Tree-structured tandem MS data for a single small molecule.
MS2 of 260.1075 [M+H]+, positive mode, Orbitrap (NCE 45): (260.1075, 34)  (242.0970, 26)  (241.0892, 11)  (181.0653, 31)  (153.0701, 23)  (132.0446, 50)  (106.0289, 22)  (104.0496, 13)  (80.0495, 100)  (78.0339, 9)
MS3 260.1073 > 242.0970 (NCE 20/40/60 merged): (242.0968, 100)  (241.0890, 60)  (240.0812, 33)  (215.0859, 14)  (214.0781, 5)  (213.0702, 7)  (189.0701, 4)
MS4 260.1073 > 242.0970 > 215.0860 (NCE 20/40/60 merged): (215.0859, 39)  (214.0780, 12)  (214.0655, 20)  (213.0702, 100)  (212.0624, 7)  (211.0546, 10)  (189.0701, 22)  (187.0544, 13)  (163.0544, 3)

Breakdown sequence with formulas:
C18H14NO+ -(H2O)-> C18H12N+ -(CHN)-> C17H11+
- What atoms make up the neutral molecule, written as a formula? C18H13NO
- Please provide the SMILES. O=C(C=Cc1ccc2ccccc2c1)c1cccnc1
